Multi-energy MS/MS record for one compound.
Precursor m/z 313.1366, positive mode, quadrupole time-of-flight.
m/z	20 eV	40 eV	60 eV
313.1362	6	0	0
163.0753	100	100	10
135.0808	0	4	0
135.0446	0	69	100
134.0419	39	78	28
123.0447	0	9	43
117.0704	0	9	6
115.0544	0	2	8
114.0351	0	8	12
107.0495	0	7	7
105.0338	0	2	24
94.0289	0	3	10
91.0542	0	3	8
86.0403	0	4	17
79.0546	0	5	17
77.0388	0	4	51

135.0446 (C8H7O2+) becomes the base peak at high energy, while 163.0753 (C10H11O2+) holds that role at low energy.
Determine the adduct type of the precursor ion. [M+H]+. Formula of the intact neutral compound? C15H18F2N2O3. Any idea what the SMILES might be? O=C(NCc1ccc2c(c1)OCCCO2)N1CCC(F)(F)C1.
